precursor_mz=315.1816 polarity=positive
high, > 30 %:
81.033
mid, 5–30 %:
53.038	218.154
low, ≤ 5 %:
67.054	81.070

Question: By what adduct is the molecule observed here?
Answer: [M+H]+
Question: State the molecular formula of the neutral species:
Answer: C17H22N4O2
Question: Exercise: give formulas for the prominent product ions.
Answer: 218.154 C14H20NO+, 81.033 C5H5O+, 53.038 C4H5+
Question: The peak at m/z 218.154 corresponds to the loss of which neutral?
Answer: C3H3N3O
Question: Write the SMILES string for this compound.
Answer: O=C(c1ccc(Cn2ccnn2)o1)N1CCC2(CCCC2)CC1
Question: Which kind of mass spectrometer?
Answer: Orbitrap ID-X
Question: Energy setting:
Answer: NCE 60%
